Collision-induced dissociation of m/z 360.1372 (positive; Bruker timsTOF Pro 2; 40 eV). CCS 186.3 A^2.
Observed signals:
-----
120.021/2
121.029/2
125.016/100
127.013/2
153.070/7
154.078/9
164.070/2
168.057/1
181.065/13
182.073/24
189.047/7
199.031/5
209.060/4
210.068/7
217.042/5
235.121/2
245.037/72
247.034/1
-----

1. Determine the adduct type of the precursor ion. [M+H]+
2. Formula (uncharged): C20H22ClNO3
3. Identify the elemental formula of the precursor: C20H23ClNO3+
4. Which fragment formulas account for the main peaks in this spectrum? 245.037 C14H10ClO2+; 181.065 C13H9O+; 125.016 C7H6Cl+
5. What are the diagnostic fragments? 125.016 = chlorobenzyl
6. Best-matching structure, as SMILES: CN(CC1CCOC1)C(=O)c1cccc(OCc2ccc(Cl)cc2)c1
